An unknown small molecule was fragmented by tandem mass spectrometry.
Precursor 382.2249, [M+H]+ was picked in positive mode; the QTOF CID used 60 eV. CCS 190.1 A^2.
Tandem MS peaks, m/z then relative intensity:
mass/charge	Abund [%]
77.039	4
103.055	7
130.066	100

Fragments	130.066 C9H8N+, 77.039 C6H5+
Formula	C21H27N5O2
Smiles	COCCN1C(=O)CC(CNCc2cccc3cc[nH]c23)C1c1cnn(C)c1
